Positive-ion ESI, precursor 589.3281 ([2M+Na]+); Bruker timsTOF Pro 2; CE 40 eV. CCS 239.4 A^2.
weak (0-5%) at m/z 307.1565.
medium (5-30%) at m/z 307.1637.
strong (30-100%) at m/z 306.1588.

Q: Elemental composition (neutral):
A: C17H21N3O
Q: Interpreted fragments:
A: 306.1588 C17H21N3NaO+
